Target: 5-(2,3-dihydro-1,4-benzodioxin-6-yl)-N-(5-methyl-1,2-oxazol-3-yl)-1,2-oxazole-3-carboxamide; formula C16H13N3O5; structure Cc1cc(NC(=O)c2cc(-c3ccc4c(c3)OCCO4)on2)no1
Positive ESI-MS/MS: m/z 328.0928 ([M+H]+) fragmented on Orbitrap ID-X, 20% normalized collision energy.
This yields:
DOMINANT [> 30 %] | 125.035 [C5H5N2O2+], 163.039, 328.093 [C16H14N3O5+]
INTERMEDIATE [5–30 %] | 248.055
MINOR [≤ 5 %] | 192.041 [C8H6N3O3+], 204.066 [C11H10NO3+], 300.098 [C15H14N3O4+], 310.082 [C16H12N3O4+]
